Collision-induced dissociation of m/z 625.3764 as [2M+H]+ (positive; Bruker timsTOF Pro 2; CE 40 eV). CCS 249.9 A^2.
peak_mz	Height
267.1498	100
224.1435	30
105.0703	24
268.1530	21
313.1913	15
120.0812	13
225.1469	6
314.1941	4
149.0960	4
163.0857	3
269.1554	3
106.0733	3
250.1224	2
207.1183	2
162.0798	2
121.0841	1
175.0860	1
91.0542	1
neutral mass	312.1838
formula	C19H24N2O2
fragments	313.1913 C19H25N2O2+; 267.1498 C17H19N2O+; 163.0857 C9H11N2O+; 149.0960 C10H13O+; 120.0812 C8H10N+; 105.0703 C8H9+
smiles	CCOCc1ccc(CNC(=O)NCc2ccc(C)cc2)cc1
